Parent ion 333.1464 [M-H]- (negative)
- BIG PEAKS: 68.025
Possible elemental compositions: C18H26N2S2 (-0.2 ppm), C10H22N8O3S (+0.4 ppm), C12H25F3N2O3S (-0.4 ppm), C14H23FN2O6 (-1.0 ppm), C18H18N6O (-1.6 ppm); 25 CHNOPSFCl formulas within 5 ppm. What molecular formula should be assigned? C18H18N6O. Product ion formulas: 68.025 C2H2N3-. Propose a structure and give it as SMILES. Cc1ncc(C(=O)Nc2ccc(Cn3cncn3)cc2)c(C2CC2)n1. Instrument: Orbitrap ID-X. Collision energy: NCE 30.
